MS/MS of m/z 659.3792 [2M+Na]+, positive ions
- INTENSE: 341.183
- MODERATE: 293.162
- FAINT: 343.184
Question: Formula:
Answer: C18H26N2O3
Question: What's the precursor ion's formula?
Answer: C36H52N4NaO6+
Question: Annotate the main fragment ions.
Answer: 341.183 C18H26N2NaO3+; 293.162 C17H22N2NaO+
Question: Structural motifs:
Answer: amide, alcohol, aniline nitrogen, benzene ring, pyrrolidine
Question: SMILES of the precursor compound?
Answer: O=C(c1ccccc1NCCC1CCCO1)N1CCCC1CO
Question: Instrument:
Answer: Bruker timsTOF Pro 2
Question: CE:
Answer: 60 eV
Question: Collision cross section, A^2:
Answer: 244.6
